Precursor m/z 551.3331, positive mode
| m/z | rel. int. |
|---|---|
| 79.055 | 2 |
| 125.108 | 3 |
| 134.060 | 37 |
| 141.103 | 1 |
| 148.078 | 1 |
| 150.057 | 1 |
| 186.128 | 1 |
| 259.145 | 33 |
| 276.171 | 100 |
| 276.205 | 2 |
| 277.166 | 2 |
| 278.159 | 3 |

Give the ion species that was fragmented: [2M+H]+. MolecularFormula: C15H21N3O2. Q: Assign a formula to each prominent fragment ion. 276.171 C15H22N3O2+; 259.145 C15H19N2O2+; 134.060 C8H8NO+. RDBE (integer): 7. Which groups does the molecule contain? amide, primary amine, benzene ring, piperidine. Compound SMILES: C1CC(CC(N)=O)CN(C(=O)c2ccc(CN)cc2)C1. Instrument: Bruker timsTOF Pro 2. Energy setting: 20/40/60 eV combined. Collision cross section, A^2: 236.2.
